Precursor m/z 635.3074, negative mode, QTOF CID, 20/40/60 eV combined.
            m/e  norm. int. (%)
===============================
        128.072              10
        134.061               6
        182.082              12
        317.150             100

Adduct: [2M-H]-
Formula: C17H22N2O4
Smiles: C1(C(=O)O)CCN(C(=O)CCNC(=O)c2ccccc2C)CC1
Name: 1-{3-[(2-methylphenyl)formamido]propanoyl}piperidine-4-carboxylic acid
